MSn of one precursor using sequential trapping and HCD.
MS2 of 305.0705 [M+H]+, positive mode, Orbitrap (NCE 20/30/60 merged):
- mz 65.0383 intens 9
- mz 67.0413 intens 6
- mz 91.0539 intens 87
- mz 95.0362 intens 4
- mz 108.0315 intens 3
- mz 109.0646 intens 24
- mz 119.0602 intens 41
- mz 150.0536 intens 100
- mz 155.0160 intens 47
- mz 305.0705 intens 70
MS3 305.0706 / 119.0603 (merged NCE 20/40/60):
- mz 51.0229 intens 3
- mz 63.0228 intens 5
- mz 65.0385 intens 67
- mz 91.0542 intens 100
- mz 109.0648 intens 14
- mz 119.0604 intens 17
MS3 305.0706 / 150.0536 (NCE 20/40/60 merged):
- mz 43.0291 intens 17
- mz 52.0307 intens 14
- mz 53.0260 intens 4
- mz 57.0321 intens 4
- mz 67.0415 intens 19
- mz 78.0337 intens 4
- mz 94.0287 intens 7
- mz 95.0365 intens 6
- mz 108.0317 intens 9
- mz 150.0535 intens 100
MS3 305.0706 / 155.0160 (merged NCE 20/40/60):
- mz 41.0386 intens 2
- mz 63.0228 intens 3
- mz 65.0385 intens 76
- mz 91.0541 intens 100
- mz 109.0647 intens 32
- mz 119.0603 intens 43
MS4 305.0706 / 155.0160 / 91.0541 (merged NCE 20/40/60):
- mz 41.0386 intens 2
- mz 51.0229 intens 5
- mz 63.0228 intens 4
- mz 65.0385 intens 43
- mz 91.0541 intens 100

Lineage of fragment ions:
C13H13N4O3S+, minus C7H7O2S gives C6H6N4O+
C13H13N4O3S+, minus C6H6N4O gives C7H7O2S+, minus O2S gives C7H7+
Which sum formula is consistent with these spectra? C13H12N4O3S
What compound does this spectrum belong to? 3-(2-furyl)-1-[(4-methylphenyl)sulfonyl]-1H-1,2,4-triazol-5-ylamine
Predicted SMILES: Cc1ccc(S(=O)(=O)n2nc(-c3ccco3)nc2N)cc1
